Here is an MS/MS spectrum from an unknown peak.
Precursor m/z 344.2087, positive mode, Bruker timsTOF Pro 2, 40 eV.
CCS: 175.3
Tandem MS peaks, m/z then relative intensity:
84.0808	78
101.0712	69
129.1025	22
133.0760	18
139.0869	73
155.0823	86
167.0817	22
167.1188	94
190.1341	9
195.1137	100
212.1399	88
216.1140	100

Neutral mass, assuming [M+H]+: 344.2087 - 1.0073 = 343.2014 Da.
Against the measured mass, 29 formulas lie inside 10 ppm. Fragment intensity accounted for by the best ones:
C15H26FN5O3 -1.6 ppm, 100%
C18H25N5O2 +1.7 ppm, 100%
C13H26ClN9 +4.2 ppm, 88%
Candidate C18H25N5O2 preferred (+1.7 ppm, RDBE 9); candidates such as C15H26FN5O3 achieve the same coverage only with more heteroatom kinds.
Assign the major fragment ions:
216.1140 C12H14N3O+, loss of C6H12N2O
212.1399 C10H18N3O2+, loss of C8H8N2
195.1137 C10H15N2O2+, loss of C8H11N3
167.1188 C9H15N2O+, loss of C9H11N3O
155.0823 C7H11N2O2+, loss of C11H15N3
Which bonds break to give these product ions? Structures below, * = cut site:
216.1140 *C(=O)NCCCn1c(C)nc2ccccc21
212.1399 *CCCNC(=O)NC1CCCCNC1=O
155.0823 *C(=O)NC1CCCCNC1=O
Spectrum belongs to 3-[3-(2-methyl-1H-1,3-benzodiazol-1-yl)propyl]-1-(2-oxoazepan-3-yl)urea (C18H25N5O2); structure given as Cc1nc2ccccc2n1CCCNC(=O)NC1CCCCNC1=O.
